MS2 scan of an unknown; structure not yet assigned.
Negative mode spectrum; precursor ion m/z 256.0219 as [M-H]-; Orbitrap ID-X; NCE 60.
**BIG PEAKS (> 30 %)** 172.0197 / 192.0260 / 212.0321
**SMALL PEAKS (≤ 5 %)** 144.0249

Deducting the [M-H]- adduct from the precursor gives 256.0219 + 1.0073 = 257.0292 Da.
Accurate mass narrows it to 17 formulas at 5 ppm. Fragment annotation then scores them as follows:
C9H11N3O2S2 -0.4 ppm, 67%
C11H6F3NO3 -3.1 ppm, 100%
C6H12FN3O3S2 -4.8 ppm, 100%
Tied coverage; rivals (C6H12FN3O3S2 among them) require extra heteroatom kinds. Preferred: C11H6F3NO3, -3.1 ppm, RDBE 8.
Given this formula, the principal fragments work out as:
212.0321 C10H5F3NO-, loss of carbon dioxide (CO2)
192.0260 C10H4F2NO-, loss of CHFO2
172.0197 C10H3FNO-, loss of CH2F2O2
Substructures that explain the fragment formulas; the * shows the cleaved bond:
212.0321 *c1c[nH]c2c(C(F)(F)F)cccc2c1=O
In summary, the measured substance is O=C(O)c1c[nH]c2c(C(F)(F)F)cccc2c1=O, of composition C11H6F3NO3.
